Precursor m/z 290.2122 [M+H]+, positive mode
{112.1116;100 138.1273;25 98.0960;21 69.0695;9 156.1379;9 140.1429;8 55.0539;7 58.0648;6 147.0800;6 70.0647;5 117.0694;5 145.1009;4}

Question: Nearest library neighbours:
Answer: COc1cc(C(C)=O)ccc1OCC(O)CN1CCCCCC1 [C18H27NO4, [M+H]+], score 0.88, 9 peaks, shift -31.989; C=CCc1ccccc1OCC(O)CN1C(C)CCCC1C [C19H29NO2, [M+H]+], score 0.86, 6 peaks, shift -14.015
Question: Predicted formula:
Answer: C18H27NO2
Question: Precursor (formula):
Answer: C18H28NO2+
Question: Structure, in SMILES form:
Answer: CC1CCCN(CC(O)COc2ccc3c(c2)CCC3)C1
Question: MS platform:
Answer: Orbitrap ID-X
Question: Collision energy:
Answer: NCE 60%
